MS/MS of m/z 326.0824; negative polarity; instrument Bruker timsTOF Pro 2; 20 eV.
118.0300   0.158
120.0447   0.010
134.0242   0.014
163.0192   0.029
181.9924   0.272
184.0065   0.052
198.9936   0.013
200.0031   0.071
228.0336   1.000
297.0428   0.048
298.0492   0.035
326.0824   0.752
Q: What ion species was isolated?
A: [M-H]-
Q: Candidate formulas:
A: C14H13N7OS (-1.7 ppm), C13H17N3O5S (+2.4 ppm), C12H19ClFNO6 (+3.6 ppm), C13H17F4NO2S (-5.9 ppm); 67 CHNOPSFCl formulas within 10 ppm
Q: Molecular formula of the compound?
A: C13H17N3O5S
Q: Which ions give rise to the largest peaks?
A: 228.0336 C9H10NO4S-, 200.0031 C7H6NO4S-, 184.0065 C7H6NO3S-, 181.9924 C7H4NO3S-, 118.0300 C7H4NO-
Q: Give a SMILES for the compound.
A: c1cc(C(=O)NOCC)cc(S(=O)(=O)N2CCNC(=O)C2)c1
Q: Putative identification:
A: N-ethoxy-3-[(3-oxopiperazin-1-yl)sulfonyl]benzamide
